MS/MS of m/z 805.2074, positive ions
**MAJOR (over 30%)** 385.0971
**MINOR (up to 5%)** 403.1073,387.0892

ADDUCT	[2M+H]+
FORMULA	C18H18N4O5S
INSTRUMENT	Bruker timsTOF Pro 2
COLLISION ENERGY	40 eV
CCS	276.4
